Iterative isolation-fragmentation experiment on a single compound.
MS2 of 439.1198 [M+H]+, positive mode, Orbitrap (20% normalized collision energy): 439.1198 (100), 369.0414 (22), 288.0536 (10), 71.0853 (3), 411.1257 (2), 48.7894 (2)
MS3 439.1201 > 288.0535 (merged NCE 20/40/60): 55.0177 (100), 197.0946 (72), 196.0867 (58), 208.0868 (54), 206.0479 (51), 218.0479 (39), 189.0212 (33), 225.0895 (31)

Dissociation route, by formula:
C19H24ClN4O4S+ -(C5H13NO2S)-> C14H11ClN3O2+
1. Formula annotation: C19H23ClN4O4S
2. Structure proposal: n12nc(C)c(-c3ccc(Cl)c(S(=O)(=O)NCCC(C)C)c3)c1NC(=O)CCC2=O
